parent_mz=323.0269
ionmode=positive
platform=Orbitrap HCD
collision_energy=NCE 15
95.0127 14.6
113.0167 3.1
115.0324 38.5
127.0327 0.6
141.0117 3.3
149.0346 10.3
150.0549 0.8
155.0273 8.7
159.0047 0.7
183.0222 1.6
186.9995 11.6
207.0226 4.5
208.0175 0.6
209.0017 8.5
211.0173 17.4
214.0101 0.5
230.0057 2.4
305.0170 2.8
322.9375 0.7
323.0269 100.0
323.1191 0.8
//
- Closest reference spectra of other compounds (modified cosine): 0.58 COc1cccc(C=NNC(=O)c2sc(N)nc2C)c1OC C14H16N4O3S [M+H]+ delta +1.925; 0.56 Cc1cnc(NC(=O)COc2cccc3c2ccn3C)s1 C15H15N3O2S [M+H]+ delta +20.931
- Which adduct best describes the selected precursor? [M+H]+
- Candidate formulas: C12H10N4O3S2 (+0.6 ppm), C9H6ClF3N6O2 (+1.0 ppm), C10H12FN2O5PS (+2.4 ppm), C9H14ClF3N2OS2 (+2.5 ppm), C16H9ClF2O3 (-3.7 ppm); 55 CHNOPSFCl formulas within 5 ppm
- MolecularFormula: C12H10N4O3S2
- Formula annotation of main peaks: 211.0173 C8H7N2O3S+; 209.0017 C8H5N2O3S+; 186.9995 C6H7N2OS2+; 155.0273 C6H7N2OS+; 115.0324 C4H7N2S+
- Inferred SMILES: Cc1csc(NC(=O)CSc2nnc(-c3ccco3)o2)n1
- What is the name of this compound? 2-[[5-(furan-2-yl)-1,3,4-oxadiazol-2-yl]sulfanyl]-N-(4-methyl-1,3-thiazol-2-yl)acetamide
